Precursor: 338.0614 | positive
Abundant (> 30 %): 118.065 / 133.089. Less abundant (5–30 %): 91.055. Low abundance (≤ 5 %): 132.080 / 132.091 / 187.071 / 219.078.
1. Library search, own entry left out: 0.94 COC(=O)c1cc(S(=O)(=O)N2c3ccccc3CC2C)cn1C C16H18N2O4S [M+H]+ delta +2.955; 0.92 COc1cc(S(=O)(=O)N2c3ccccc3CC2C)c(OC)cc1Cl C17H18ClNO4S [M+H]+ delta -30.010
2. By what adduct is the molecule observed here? [M+H]+
3. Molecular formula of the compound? C16H16ClNO3S
4. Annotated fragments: 133.089 C9H11N+; 118.065 C8H8N+; 91.055 C7H7+
5. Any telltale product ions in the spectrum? 91.055 = benzyl/tropylium
6. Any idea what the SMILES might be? c1(S(=O)(=O)N2c3ccccc3CC2C)ccc(Cl)c(OC)c1
7. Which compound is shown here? 1-(4-chloro-3-methoxybenzenesulfonyl)-2-methyl-2,3-dihydro-1H-indole
8. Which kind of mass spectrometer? Bruker timsTOF Pro 2
9. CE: 20/40/60 eV combined
10. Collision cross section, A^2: 174.8
